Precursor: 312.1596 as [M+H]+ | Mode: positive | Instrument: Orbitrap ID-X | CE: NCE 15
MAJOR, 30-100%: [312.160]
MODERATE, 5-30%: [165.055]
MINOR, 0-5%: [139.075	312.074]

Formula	C19H21NO3
Smiles	COc1ccc(C(=O)Nc2cccc3c2CCCC3)c(OC)c1
